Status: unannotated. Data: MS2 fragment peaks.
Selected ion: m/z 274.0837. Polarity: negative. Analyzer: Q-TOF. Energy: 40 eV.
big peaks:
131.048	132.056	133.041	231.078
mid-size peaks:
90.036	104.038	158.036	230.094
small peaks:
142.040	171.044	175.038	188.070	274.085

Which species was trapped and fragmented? [M-H]-
Candidate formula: C13H13N3O4
Which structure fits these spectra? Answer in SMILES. [nH]1c(-c2cccc(NC(=O)C3CCCO3)c2)noc1=O
Putative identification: (2R)-N-[3-(5-oxo-4,5-dihydro-1,2,4-oxadiazol-3-yl)phenyl]oxolane-2-carboxamide
